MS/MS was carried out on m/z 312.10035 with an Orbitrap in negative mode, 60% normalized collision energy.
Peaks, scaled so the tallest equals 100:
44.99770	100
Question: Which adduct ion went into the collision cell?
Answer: [M+HCOO]-
Question: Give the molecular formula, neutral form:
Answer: C12H14FN3O3
Question: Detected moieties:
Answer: amide; aniline nitrogen; nitro; benzene ring; piperidine; aryl fluoride
Question: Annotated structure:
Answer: NC(=O)C1CCN(c2ccc([N+](=O)[O-])cc2F)CC1
